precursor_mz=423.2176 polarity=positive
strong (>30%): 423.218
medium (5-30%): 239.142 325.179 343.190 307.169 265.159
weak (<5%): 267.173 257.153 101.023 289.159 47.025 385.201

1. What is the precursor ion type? [M+H]+
2. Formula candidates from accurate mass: C23H31FO6 (-0.3 ppm), C21H31ClF4N2 (-2.1 ppm), C26H30O5 (+2.4 ppm), C13H33Cl2FN8O2 (+3.7 ppm), C20H31N4O4P (+4.8 ppm); 53 CHNOPSFCl formulas within 5 ppm
3. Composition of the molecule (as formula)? C23H31FO6
4. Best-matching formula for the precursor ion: C23H32FO6+
5. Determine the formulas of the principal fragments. 343.190 C21H27O4+; 325.179 C21H25O3+; 307.169 C21H23O2+; 265.159 C19H21O+; 257.153 C17H21O2+; 239.142 C17H19O+; 101.023 C4H5O3+
6. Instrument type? Orbitrap ID-X
7. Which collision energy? NCE 20%
